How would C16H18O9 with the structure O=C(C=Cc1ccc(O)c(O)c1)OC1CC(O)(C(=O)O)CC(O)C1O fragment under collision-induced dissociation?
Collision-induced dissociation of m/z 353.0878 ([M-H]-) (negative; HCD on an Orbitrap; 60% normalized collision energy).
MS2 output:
SHORT (<5%):
44.998	59.013	87.008	107.050	111.045	179.035
MEDIUM (5-30%):
85.029	93.034	127.040	134.037
TALL (>30%):
135.045	191.056
